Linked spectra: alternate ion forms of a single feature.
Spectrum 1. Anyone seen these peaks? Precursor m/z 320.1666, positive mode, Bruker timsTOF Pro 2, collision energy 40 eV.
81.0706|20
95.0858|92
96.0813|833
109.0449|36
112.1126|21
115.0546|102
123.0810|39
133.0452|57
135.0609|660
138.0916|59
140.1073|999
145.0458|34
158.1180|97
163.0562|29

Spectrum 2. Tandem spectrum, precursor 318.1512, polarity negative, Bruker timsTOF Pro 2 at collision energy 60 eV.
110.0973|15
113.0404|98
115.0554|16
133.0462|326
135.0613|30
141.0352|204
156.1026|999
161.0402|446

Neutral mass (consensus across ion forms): 319.1593 from 320.1666 as [M+H]+, 319.1585 from 318.1512 as [M-H]-
FORMULA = C18H22FNO3
FRAGMENTS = from the [M+H]+ precursor, 158.1180 C8H16NO2+, 140.1073 C8H14NO+, 135.0609 C9H8F+, 115.0546 C9H7+, 96.0813 C6H10N+
SMILES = C1C(CCC(=O)O)CCCN1C(=O)CC=Cc1ccc(F)cc1
NAME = 3-{1-[4-(4-fluorophenyl)but-3-enoyl]piperidin-3-yl}propanoic acid
